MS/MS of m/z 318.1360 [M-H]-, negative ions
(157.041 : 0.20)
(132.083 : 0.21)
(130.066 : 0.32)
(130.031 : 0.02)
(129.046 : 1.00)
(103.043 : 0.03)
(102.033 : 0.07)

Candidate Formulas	C18H17N5O (-0.1 ppm), C14H22FNO6 (+0.5 ppm), C18H25NS2 (+1.4 ppm); 34 CHNOPSFCl formulas within 10 ppm
Formula	C18H17N5O
Fragments	132.083 C9H10N-, 130.066 C9H8N-
Rdbe	13
Smiles	Cc1cccc2c1N(C(=O)Cc1ccc(-n3cnnn3)cc1)CC2
Instrument	Bruker timsTOF Pro 2
Collision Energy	40 eV
Ccs	182.7
